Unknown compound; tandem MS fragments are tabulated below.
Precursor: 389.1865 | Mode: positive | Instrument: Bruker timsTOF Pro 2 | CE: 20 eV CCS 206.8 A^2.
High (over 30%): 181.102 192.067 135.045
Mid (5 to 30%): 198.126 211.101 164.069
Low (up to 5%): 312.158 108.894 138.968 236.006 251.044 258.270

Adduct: [M+H]+
Formula: C24H24N2O3
Smiles: COc1cccc(C(=O)NCC(=O)NC(Cc2ccccc2)c2ccccc2)c1
